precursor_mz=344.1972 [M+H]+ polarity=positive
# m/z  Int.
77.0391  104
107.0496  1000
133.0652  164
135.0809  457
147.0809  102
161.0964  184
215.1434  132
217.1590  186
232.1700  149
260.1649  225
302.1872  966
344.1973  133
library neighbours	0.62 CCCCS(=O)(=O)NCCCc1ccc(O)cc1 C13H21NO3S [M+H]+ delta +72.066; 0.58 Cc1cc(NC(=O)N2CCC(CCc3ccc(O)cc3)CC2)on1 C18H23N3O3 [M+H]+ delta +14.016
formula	C19H25N3O3
diagnostic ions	107.0496 = hydroxybenzyl, 77.0391 = phenyl
smiles	CCOc1ccc(CCC2CCN(C(=O)c3noc(C)n3)CC2)cc1
name	4-[2-(4-ethoxyphenyl)ethyl]-1-(5-methyl-1,2,4-oxadiazole-3-carbonyl)piperidine
instrument	Bruker timsTOF Pro 2
collision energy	20/40/60 eV combined
ccs	188.8
